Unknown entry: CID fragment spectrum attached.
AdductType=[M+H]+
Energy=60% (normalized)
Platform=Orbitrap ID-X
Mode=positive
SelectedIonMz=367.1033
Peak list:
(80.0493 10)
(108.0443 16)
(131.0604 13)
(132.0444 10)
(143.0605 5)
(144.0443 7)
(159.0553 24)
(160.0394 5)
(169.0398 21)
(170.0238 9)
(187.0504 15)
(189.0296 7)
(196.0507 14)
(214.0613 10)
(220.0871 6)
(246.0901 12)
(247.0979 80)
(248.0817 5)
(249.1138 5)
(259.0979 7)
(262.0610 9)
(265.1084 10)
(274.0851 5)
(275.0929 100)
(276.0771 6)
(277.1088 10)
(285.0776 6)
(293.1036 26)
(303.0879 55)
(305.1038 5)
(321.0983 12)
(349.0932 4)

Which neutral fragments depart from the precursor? CH2O2 (formic acid (or H2O + CO)) to 321.0983
Q: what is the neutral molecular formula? C18H14N4O5
SMILES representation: c1c(Nc2nccc(Nc3ccc(O)c(C(=O)O)c3)n2)cccc1C(=O)O
